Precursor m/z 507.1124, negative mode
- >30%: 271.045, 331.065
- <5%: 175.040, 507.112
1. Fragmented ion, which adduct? [M-H]-
2. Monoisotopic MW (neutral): 508.1217
3. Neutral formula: C23H24O13
4. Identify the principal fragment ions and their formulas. 271.045 C11H11O8-
5. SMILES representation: Oc1ccc(O)c2c1C(=O)CCC2OC1OC(COC(=O)c2cc(O)c(O)c(O)c2)C(O)C(O)C1O
6. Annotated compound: 5,8-dihydroxy-4-oxo-1,2,3,4-tetrahydro-1-naphthalenyl 6-o-(3,4,5-trihydroxybenzoyl)-beta-d-glucopyranoside
7. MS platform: Orbitrap ID-X
8. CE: 20% (normalized)
